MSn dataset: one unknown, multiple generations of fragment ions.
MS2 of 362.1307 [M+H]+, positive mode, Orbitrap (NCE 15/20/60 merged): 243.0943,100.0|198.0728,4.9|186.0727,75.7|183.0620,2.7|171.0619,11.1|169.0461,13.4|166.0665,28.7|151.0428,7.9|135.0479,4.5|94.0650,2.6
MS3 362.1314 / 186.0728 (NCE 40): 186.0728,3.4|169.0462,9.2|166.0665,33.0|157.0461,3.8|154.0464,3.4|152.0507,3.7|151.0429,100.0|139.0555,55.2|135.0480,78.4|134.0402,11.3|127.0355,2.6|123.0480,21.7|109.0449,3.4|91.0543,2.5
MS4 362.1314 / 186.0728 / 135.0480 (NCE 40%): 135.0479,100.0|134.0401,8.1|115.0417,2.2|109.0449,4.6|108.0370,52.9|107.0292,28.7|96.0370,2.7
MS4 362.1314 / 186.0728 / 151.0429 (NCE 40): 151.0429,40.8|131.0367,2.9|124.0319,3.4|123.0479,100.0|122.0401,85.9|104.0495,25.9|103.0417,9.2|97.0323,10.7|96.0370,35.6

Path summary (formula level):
C18H18F2N3O3+, minus C9H8N2O2 gives C9H10F2NO+, minus CH4FO gives C8H6FN+
C18H18F2N3O3+, minus C9H8N2O2 gives C9H10F2NO+, minus CH4F gives C8H6FNO+
{"formula": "C18H17F2N3O3", "smiles": "COc1cc(F)c(C2CNC(=O)C2NC(=O)Nc2ccccc2)c(F)c1"}
